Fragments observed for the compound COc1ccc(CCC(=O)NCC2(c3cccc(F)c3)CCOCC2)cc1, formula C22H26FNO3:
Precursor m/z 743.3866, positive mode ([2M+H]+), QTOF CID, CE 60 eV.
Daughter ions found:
109.0444;0.03(C7H6F+)  121.0654;1.00  123.0609;0.02(C8H8F+)  163.0783;0.03  175.0923;0.29(C12H12F+)  372.1969;0.27(C22H27FNO3+)
